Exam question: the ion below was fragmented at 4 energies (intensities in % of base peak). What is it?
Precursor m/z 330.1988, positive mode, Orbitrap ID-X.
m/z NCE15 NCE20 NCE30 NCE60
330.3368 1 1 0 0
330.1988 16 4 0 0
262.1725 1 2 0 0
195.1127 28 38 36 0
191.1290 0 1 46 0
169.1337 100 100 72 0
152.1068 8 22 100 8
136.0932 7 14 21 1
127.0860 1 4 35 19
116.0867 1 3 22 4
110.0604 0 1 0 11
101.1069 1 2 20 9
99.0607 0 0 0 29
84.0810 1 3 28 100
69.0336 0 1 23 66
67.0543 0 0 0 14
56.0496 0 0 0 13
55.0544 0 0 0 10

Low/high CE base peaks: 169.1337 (C9H17N2O+) / 84.0810 (C5H10N+).
Q: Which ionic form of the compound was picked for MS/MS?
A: [M+H]+
Q: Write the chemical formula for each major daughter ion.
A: 195.1127 C10H15N2O2+; 169.1337 C9H17N2O+; 152.1068 C9H14NO+; 136.0932 C6H12F2N+; 127.0860 C6H11N2O+; 116.0867 C6H11FN+; 110.0604 C6H8NO+; 101.1069 C5H13N2+
Q: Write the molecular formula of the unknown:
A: C16H25F2N3O2
Q: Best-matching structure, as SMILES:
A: N(C(=O)NC1CCC(F)(F)CC1)C1CCN(C(=O)C2CC2)CC1
